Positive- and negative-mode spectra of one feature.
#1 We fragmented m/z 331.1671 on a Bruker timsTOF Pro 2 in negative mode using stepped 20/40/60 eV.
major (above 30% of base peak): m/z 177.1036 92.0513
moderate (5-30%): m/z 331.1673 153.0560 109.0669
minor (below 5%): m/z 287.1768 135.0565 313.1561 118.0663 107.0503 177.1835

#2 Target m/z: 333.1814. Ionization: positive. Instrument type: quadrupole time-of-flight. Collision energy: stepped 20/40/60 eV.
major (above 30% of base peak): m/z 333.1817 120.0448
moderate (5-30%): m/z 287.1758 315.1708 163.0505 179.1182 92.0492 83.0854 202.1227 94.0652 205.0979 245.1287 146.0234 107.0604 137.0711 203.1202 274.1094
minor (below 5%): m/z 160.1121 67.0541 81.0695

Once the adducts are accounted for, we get 332.1744 from 331.1671 as [M-H]-; 332.1741 from 333.1814 as [M+H]+.
1. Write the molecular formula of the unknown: C18H24N2O4
2. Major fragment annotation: from the [M+H]+ precursor, 315.1708 C18H23N2O3+; 287.1758 C17H23N2O2+; 179.1182 C10H15N2O+; 163.0505 C8H7N2O2+; 120.0448 C7H6NO+
3. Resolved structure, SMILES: CC(C)NC(=O)c1ccc(NC(=O)CC2(C(=O)O)CCCC2)cc1
